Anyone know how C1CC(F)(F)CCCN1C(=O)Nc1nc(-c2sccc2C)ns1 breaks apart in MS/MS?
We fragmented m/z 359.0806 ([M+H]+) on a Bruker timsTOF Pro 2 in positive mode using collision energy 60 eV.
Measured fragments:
223.9954	987	C8H6N3OS2+
192.0230	64	C8H6N3OS+
155.9951	60
142.0676	125
140.9829	66
139.9921	94	C4H2N3OS+
137.0174	132
128.9836	132
124.0224	999
123.0143	319
122.0066	242
114.0718	60	C6H9FN+
110.0066	62
99.0614	389	C6H8F+
97.0113	949
85.9699	78
80.0500	92	C5H6N+
79.0549	452
77.0392	280
69.0092	77	C2HN2O+
CCS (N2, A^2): 181.7
